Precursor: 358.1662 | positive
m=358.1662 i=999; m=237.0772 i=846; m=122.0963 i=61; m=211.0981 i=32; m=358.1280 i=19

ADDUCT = [M+H]+
NEUTRAL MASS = 357.1590
FORMULA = C21H19N5O
GROUPS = urea; benzene ring; pyridine; imidazole
SMILES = N(C(=O)Nc1c(-c2ccncc2)nc2ccccn12)c1ccc(C)c(C)c1
NAME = 1-(3,4-DIMETHYLPHENYL)-3-[2-(PYRIDIN-4-YL)IMIDAZO[1,2-A]PYRIDIN-3-YL]UREA
INSTRUMENT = Orbitrap ID-X
COLLISION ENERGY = NCE 20%
